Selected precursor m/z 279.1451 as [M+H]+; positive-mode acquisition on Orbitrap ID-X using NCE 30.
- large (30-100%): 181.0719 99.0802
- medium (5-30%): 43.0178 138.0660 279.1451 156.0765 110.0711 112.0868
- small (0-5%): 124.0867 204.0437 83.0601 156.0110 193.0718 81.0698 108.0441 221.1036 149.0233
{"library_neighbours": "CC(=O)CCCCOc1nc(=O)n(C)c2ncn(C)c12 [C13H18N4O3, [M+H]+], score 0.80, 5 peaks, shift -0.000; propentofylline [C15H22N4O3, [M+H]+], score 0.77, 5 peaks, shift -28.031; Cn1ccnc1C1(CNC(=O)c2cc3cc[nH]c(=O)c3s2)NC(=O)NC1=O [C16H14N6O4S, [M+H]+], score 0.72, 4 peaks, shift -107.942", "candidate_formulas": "C13H18N4O3 (-0.2 ppm), C10H19FN4O4 (-4.3 ppm), C12H22O7 (+4.6 ppm); 7 CHNOPSFCl formulas within 5 ppm", "formula": "C13H18N4O3", "fragments": "181.0719 C7H9N4O2+; 99.0802 C6H11O+; 43.0178 C2H3O+", "name": "pentoxifylline", "smiles": "CC(=O)CCCCn1c(=O)c2c(ncn2C)n(C)c1=O"}
